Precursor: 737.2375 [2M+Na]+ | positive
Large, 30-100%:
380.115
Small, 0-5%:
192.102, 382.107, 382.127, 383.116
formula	C16H23NO6S
fragments	380.115 C16H23NNaO6S+
smiles	COc1cc2c(cc1OC)CN(S(=O)(=O)CCCOC(C)=O)CC2
instrument	Bruker timsTOF Pro 2
collision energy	60 eV
ccs	257.7
